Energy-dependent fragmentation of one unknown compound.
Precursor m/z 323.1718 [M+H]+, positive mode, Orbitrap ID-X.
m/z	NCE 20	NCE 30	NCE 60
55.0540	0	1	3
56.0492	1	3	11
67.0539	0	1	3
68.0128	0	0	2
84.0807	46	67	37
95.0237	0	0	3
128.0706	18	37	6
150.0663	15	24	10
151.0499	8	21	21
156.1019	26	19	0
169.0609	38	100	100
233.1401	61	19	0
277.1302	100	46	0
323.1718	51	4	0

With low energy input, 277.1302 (C13H17N4O3+) is the prominent product ion; with high energy input, 169.0609 (C7H9N2O3+) is.
1. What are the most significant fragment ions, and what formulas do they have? 277.1302 C13H17N4O3+; 233.1401 C12H17N4O+; 169.0609 C7H9N2O3+; 156.1019 C8H14NO2+; 151.0499 C7H7N2O2+; 150.0663 C7H8N3O+; 128.0706 C6H10NO2+; 84.0807 C5H10N+
2. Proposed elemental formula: C15H22N4O4
3. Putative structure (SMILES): CCOC(=O)N1CCC(NC(=O)c2cc3n(n2)CCCO3)CC1
